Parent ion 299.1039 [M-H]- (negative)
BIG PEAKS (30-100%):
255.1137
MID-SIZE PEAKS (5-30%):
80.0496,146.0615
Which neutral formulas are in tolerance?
C16H16N2O4 (+0.6 ppm), C16H22ClFS (-1.0 ppm), C11H19F3N2O2S (-2.5 ppm), C9H21FN4O2S2 (+7.3 ppm); 43 CHNOPSFCl formulas within 10 ppm
Which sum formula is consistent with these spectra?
C16H16N2O4
Which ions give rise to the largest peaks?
255.1137 C15H15N2O2-, 146.0615 C9H8NO-, 80.0496 C5H6N-
Assigned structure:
C(=O)(NC(C(=O)O)c1ccc2c(c1)CCO2)c1cccn1C
MS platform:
Bruker timsTOF Pro 2
Which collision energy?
20/40/60 eV combined
CCS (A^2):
263.5
